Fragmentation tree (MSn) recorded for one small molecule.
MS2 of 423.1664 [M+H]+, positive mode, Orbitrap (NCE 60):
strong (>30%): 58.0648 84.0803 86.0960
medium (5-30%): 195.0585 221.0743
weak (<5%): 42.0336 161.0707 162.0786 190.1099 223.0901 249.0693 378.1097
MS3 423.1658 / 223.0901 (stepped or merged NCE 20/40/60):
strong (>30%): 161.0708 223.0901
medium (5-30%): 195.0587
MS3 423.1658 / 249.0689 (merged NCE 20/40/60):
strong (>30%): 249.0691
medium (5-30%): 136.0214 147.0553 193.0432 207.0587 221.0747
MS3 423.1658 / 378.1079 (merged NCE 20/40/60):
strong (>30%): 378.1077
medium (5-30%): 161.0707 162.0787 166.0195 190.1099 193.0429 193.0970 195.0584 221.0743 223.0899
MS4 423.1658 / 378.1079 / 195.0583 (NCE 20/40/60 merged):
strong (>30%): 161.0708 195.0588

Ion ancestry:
C20H25F2N4O2S+, minus C9H10F2N2O gives C11H15N2OS+
C20H25F2N4O2S+, minus C8H12F2N2 gives C12H13N2O2S+
C20H25F2N4O2S+, minus C2H7N gives C18H18F2N3O2S+, minus C9H7F2NO gives C9H11N2OS+
Question: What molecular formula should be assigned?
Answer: C20H24F2N4O2S
Question: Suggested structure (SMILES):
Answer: c1cc(NC(=O)CSc2nc(=O)n(CCCN(C)C)c3c2CCC3)c(F)cc1F
